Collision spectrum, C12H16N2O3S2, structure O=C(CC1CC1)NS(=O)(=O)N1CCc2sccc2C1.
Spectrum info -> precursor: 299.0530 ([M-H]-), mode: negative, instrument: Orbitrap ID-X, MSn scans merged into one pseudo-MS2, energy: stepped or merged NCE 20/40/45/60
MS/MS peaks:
41.998 33 CNO-
61.970 3 NOS-
77.965 18 NO2S-
79.957 5 O3S-
79.981 18 H2NO2S-
98.061 39 C5H8NO-
217.011 12 C7H9N2O2S2-
299.053 100 C12H15N2O3S2-
